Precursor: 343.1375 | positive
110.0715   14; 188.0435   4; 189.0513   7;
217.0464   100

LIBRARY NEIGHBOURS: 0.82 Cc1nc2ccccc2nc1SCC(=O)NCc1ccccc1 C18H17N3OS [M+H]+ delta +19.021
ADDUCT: [M+H]+
FORMULA: C18H16F2N4O
FRAGMENTS: 217.0464 C13H7F2O+, 189.0513 C12H7F2+, 188.0435 C12H6F2+, 110.0715 C5H8N3+
SMILES: Cc1nnc(CNC(=O)c2ccc(-c3ccc(F)cc3)cc2F)n1C
NAME: N-[(4,5-dimethyl-4H-1,2,4-triazol-3-yl)methyl]-3,4'-difluoro-[1,1'-biphenyl]-4-carboxamide
INSTRUMENT: Bruker timsTOF Pro 2
COLLISION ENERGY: 40 eV
CCS: 186.6
